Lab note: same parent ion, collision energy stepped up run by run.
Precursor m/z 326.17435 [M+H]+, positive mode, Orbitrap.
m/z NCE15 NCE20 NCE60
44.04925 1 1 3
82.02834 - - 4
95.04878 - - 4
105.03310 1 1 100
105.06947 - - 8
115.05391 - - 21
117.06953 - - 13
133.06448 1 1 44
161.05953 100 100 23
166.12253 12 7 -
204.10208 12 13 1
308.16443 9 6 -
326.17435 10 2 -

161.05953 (C10H9O2+) rules the low-energy spectrum, and 105.03310 (C7H5O+) rules the high-energy one.
{"fragments": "204.10208 C12H14NO2+; 166.12253 C10H16NO+; 161.05953 C10H9O2+; 133.06448 C9H9O+; 117.06953 C9H9+; 115.05391 C9H7+; 105.03310 C7H5O+", "formula": "C20H23NO3", "smiles": "Cc1cccc(C)c1OCCNC(=O)CCC(=O)c1ccccc1", "name": "N-[2-(2,6-dimethylphenoxy)ethyl]-4-oxo-4-phenylbutanamide"}
